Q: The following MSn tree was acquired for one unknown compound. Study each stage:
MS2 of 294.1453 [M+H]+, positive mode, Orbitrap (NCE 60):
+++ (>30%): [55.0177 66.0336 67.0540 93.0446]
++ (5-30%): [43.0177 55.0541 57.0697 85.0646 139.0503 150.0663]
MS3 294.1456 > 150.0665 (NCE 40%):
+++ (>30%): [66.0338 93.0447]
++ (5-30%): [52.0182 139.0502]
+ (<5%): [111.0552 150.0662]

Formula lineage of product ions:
C14H20N3O4+ -(C7H12O3)-> C7H8N3O+
formula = C14H19N3O4
smiles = Cc1cc(C(=O)N(CCC(=O)O)CC2CCCO2)ncn1
